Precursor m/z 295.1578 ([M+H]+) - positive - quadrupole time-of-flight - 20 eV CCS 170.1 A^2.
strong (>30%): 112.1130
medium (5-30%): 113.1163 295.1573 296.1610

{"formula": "C16H23ClN2O", "fragments": "112.1130 C7H14N+", "rdbe": "6", "groups": "amide, tertiary amine, benzene ring, piperidine, aryl chloride", "smiles": "Cc1cc(C)c(NC(=O)C(C)N2CCCCC2)c(Cl)c1"}
